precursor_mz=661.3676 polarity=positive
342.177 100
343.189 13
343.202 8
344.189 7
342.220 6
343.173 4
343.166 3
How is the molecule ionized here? [2M+Na]+. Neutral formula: C17H25N3O3. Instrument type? Bruker timsTOF Pro 2. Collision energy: 20 eV. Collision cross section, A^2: 266.7.
